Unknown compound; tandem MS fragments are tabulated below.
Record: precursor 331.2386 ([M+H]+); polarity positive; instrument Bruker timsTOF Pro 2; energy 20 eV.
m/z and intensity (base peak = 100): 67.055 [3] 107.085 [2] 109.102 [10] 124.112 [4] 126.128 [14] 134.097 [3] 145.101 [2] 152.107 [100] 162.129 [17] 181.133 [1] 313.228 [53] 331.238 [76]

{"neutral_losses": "H2O (water) to 313.228", "formula": "C20H30N2O2", "smiles": "CC(O)CC(CNC(=O)N1CCCC1C1CCC1)c1ccccc1", "name": "2-cyclobutyl-N-(4-hydroxy-2-phenylpentyl)pyrrolidine-1-carboxamide"}
